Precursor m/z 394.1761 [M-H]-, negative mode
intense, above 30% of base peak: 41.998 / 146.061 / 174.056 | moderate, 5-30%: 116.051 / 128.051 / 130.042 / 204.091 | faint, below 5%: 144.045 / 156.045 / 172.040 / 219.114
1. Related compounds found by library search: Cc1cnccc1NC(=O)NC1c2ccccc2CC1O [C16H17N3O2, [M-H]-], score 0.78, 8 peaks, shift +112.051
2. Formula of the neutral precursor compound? C22H25N3O4
3. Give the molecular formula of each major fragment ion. 204.091 C11H12N2O2-; 174.056 C10H8NO2-; 146.061 C9H8NO-; 130.042 C9H6O-; 41.998 CNO-
4. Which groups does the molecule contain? amide; alcohol; methoxy; urea; benzene ring; pyrrolidine
5. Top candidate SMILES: c1ccc2c(c1)CC(O)C2NC(=O)Nc1cc(C(=O)N2CCCC2)ccc1OC
6. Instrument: Orbitrap ID-X, MSn scans merged into one pseudo-MS2
7. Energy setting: NCE 15/20/40/60 merged
